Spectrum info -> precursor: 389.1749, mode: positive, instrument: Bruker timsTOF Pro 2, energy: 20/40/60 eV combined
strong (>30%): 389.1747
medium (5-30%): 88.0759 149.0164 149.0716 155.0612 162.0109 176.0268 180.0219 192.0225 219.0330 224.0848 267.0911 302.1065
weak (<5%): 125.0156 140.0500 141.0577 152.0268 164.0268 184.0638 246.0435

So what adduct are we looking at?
[M+H]+
So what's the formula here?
C20H25ClN4O2
Connectivity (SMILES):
CC(C)(C)c1nc(C#N)c(NCC(c2ccccc2Cl)N2CCOCC2)o1
